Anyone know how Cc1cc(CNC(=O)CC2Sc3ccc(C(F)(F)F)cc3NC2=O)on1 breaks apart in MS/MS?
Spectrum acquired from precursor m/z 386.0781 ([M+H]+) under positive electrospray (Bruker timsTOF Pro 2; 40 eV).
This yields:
96.0449:4 113.0722:11 204.0095:46 218.0256:6 228.0105:2 232.0044:100 246.0201:6 256.0044:22 274.0157:6
